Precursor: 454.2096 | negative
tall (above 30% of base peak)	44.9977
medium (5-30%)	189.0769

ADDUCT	[M+HCOO]-
CANDIDATE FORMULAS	C22H27N5O3 (0.0 ppm), C16H28N9O2P (+2.5 ppm), C18H35NO7S (-5.0 ppm); 33 CHNOPSFCl formulas within 5 ppm
FORMULA	C22H27N5O3
SMILES	CCCCOc1ccc(C(=O)NCCn2nc(-n3nc(C)cc3C)ccc2=O)cc1
INSTRUMENT	Orbitrap ID-X
COLLISION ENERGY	NCE 15/20/60 merged
